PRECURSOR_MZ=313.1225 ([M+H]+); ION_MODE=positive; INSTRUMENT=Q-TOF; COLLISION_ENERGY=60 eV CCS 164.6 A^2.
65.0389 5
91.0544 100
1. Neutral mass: 312.1144
2. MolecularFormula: C14H20N2O4S
3. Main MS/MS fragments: 91.0544 C7H7+
4. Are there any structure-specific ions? 91.0544 = benzyl/tropylium
5. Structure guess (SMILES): CC(NS(=O)(=O)Cc1ccccc1)C(=O)N1CCOCC1
6. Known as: N-[1-(morpholin-4-yl)-1-oxopropan-2-yl]-1-phenylmethanesulfonamide
